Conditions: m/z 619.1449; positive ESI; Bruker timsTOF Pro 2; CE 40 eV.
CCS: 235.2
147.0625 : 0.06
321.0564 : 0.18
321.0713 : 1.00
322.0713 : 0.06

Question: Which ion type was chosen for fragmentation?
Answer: [2M+Na]+
Question: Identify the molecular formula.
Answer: C13H15FN2O3S
